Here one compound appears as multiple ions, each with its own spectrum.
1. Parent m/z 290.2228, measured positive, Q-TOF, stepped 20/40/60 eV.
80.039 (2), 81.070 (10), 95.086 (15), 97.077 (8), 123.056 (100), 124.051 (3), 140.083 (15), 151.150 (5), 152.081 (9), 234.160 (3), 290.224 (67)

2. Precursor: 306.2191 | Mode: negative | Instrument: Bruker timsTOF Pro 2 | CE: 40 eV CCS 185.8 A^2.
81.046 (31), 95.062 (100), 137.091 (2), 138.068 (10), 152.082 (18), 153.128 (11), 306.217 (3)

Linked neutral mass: 307.2261 from 290.2228 as [M+H-H2O]+; 307.2264 from 306.2191 as [M-H]-
Q: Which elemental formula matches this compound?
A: C17H29N3O2
Q: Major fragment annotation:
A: from the [M+H-H2O]+ precursor, 152.081 C7H10N3O+, 140.083 C6H10N3O+, 123.056 C6H7N2O+, 95.086 C7H11+, 81.070 C6H9+
Q: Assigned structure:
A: C(=O)(NCC1(O)CCC(C(C)(C)C)CC1)c1cc(C)nn1C
Q: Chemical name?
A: N-[(4-tert-butyl-1-hydroxycyclohexyl)methyl]-1,3-dimethyl-1H-pyrazole-5-carboxamide
